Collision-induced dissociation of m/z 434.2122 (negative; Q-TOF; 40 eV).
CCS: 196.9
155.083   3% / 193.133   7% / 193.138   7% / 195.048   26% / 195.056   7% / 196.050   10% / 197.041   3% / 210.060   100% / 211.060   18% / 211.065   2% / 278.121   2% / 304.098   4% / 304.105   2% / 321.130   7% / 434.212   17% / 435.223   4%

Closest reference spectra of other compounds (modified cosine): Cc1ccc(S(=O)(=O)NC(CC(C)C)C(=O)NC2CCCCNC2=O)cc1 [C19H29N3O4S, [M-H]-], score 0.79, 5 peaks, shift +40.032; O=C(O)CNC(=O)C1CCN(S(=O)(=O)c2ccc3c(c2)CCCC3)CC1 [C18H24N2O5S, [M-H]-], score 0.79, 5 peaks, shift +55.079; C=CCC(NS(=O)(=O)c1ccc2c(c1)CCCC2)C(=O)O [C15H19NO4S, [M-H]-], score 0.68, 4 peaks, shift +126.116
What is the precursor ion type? [M-H]-
Uncharged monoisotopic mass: 435.2192
Possible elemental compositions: C13H35FN7O4PS (+0.4 ppm), C22H33N3O4S (+0.7 ppm), C15H36ClFN5O4P (+4.0 ppm); 105 CHNOPSFCl formulas within 10 ppm
Candidate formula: C22H33N3O4S
Best-matching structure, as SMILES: C(C)(C)(C)C(NC(=O)C1CCN(S(=O)(=O)c2ccc3c(c2)CCCC3)CC1)C(N)=O
